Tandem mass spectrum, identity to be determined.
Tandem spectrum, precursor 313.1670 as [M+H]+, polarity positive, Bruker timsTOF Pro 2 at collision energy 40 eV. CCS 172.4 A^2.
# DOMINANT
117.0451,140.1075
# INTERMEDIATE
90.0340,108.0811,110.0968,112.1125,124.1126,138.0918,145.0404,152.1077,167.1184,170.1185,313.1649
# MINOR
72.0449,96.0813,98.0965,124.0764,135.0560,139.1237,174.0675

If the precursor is [M+H]+, then M = 313.1670 - 1.0073 = 312.1597 Da.
Q: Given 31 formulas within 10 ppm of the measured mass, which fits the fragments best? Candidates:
C14H21FN4O3 -0.1 ppm, 95%
C17H20N4O2 +3.5 ppm, 100%
C10H17FN10O +8.5 ppm, 98%
Most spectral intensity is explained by C17H20N4O2; it sits at +3.5 ppm with RDBE 10.
How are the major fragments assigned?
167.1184 C9H15N2O+, loss of C8H6N2O
145.0404 C8H5N2O+, loss of C9H16N2O
140.1075 C8H14NO+, loss of C9H7N3O
138.0918 C8H12NO+, loss of C9H9N3O
124.1126 C8H14N+, loss of C9H7N3O2
117.0451 C7H5N2+, loss of C10H16N2O2
112.1125 C7H14N+, loss of C10H7N3O2
110.0968 C7H12N+, loss of C10H9N3O2
90.0340 C6H4N+, loss of C11H17N3O2
Pretty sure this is Cc1nc(C(=O)N2CCC3(CCCN(C)C3=O)C2)ccc1C#N - formula checks out as C17H20N4O2.
